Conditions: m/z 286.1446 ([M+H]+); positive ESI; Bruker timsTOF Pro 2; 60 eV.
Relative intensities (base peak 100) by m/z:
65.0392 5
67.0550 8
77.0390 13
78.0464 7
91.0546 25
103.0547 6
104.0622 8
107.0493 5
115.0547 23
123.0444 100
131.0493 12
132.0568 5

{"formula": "C17H19NO3", "smiles": "COc1ccc(C2(NC(=O)c3oc(C)cc3C)CC2)cc1"}
